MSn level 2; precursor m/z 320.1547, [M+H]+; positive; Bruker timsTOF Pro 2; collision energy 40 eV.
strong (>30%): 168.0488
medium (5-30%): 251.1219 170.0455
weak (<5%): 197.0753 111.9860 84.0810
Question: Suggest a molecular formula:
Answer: C15H21N5OS
Question: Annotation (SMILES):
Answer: CC(C)(C)c1nc(C(=O)N2CCCC(n3cncn3)C2)cs1
